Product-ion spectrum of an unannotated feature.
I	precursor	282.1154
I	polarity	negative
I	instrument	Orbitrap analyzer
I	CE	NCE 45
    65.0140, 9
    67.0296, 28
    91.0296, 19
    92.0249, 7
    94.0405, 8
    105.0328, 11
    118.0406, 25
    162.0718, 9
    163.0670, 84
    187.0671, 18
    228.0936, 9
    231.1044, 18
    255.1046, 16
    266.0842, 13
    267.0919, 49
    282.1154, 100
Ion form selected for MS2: [M-H]-. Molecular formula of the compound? C15H14FN5. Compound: N-(3-ethyl-4-fluorophenyl)-6-(1H-imidazol-1-yl)pyrimidin-4-amine. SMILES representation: CCc1cc(Nc2cc(-n3ccnc3)ncn2)ccc1F.
